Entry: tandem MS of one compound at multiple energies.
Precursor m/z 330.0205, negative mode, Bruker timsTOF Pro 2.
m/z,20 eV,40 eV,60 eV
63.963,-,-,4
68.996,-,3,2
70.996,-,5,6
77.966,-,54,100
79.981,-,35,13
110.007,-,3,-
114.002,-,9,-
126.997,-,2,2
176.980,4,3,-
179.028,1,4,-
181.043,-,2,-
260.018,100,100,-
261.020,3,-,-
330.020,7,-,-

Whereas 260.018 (C8H10N3O3S2-) is the most intense fragment under gentle conditions, 77.966 (NO2S-) prevails under harsh ones.
adduct	[M-H]-
fragments	260.018 C8H10N3O3S2-; 79.981 H2NO2S-; 77.966 NO2S-
formula	C9H12F3N3O3S2
smiles	Cc1nc(N2CCC(O)(C(F)(F)F)C2)sc1S(N)(=O)=O
